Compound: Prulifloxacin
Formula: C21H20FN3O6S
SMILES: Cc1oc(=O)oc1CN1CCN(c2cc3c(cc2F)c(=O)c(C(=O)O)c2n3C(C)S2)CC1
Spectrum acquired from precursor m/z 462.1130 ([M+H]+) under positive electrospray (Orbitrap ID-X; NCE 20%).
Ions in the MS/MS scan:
Dominant, above 30% of base peak: 462.1125 [C21H21FN3O6S+] | Intermediate, 5-30%: 113.0228 [C5H5O3+] 350.0962 [C19H16N3O2S+] 104.1064 306.1068 [C15H17FN3OS+] 444.1022 [C21H19FN3O5S+] 360.1352 [C18H19FN3O4+] | Minor, below 5%: 186.0947 310.1586
